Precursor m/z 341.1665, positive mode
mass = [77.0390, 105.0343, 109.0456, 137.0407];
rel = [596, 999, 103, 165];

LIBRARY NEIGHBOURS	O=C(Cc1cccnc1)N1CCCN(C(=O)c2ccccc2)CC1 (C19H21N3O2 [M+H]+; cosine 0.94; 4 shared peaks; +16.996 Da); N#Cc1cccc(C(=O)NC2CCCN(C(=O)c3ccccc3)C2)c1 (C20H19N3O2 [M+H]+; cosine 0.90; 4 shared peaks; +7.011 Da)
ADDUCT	[M+H]+
FORMULA	C20H21FN2O2
SMILES	O=C(NCCc1cccc(F)c1)C1CCCN1C(=O)c1ccccc1
INSTRUMENT	Bruker timsTOF Pro 2
COLLISION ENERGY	60 eV
CCS	176.7
